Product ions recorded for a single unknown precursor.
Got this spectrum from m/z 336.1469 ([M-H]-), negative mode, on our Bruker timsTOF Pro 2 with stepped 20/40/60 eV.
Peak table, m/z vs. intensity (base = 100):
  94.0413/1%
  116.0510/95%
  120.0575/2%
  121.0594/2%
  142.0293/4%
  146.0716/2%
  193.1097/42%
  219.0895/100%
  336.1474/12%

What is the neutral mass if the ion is [M-H]-? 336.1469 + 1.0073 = 337.1542 Da.
formula_candidates=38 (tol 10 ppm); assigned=C18H19N5O2; error=+0.9 ppm; rdbe=12
Taking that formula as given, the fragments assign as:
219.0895 C10H11N4O2-, loss of C8H7N
193.1097 C9H13N4O-, loss of C9H5NO
142.0293 C9H4NO-, loss of C9H14N4O
116.0510 C8H6N-, loss of C10H12N4O2
Rough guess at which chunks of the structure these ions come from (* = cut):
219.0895 *C(=O)NC1CCOCC1Nc1ccncn1
193.1097 *NC1CCOCC1Nc1ccncn1
142.0293 *C(=O)Cc1cccc(C#N)c1
116.0510 *Cc1cccc(C#N)c1
Note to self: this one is N#Cc1cccc(CC(=O)NC2CCOCC2Nc2ccncn2)c1, C18H19N5O2.
